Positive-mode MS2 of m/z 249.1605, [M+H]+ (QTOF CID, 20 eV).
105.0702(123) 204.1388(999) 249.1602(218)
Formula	C14H20N2O2
Fragments	204.1388 C13H18NO+; 105.0702 C8H9+
Neutral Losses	CH3NO (formamide (or NH3 + CO)) to 204.1388
Groups	amide; tertiary amine; benzene ring; morpholine
Smiles	CC1OCCN(CCc2ccccc2)C1C(N)=O
Name	(2R,3S)-2-methyl-4-(2-phenylethyl)morpholine-3-carboxamide
